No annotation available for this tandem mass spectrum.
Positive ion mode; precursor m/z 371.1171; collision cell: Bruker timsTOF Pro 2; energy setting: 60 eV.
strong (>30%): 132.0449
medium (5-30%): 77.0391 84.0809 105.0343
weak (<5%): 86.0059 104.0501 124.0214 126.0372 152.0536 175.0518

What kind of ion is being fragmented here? [M+H]+. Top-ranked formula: C18H18N4O3S. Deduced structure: O=C(Cn1c(=O)[nH]c(=O)c2ccccc21)N1CCCCC1c1nccs1.
